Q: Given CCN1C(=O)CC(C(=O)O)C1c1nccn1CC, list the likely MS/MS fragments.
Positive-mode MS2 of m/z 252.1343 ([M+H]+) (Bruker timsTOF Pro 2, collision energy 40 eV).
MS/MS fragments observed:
179.0823, 216 C9H11N2O2+; 163.0873, 71 C9H11N2O+; 161.0727, 58 C9H9N2O+; 156.0664, 88 C7H10NO3+; 135.0921, 492 C8H11N2+; 134.0850, 140 C8H10N2+; 133.0766, 148 C8H9N2+; 107.0609, 200 C6H7N2+; 97.0767, 999 C5H9N2+; 84.0813, 735 C5H10N+; 82.0531, 51 C4H6N2+; 69.0453, 130 C3H5N2+
Collision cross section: 154.7
